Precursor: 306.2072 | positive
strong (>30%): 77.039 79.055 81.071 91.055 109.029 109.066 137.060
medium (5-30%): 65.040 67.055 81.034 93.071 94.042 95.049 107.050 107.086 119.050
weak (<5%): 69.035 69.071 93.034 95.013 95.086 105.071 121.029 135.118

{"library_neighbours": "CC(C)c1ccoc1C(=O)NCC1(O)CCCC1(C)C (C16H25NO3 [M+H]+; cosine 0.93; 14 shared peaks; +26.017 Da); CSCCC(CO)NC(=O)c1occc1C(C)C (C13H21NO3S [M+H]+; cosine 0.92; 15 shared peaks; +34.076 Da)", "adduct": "[M+H]+", "neutral_mass": "305.1991", "candidate_formulas": "C18H27NO3 (+2.7 ppm), C13H28ClN5O (+5.5 ppm), C11H24FN7O2 (+7.8 ppm), C13H25F2N5O (-9.2 ppm); 10 CHNOPSFCl formulas within 10 ppm", "formula": "C18H27NO3", "precursor_ion": "C18H28NO3+", "fragments": "109.029 C6H5O2+; 91.055 C7H7+; 79.055 C6H7+", "rdbe": "6", "smiles": "CC(C)c1ccoc1C(=O)NCC1CCC2(CCCCC2)O1", "instrument": "Bruker timsTOF Pro 2", "collision_energy": "60 eV", "ccs": "174.6"}
